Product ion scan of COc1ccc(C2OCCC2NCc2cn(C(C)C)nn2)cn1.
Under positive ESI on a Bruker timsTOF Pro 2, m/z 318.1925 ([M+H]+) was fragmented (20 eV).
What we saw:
strong (>30%): 178.0866 288.1822 300.1824 318.1930
medium (5-30%): 96.0810 150.0554 177.1028
Collision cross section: 174.4
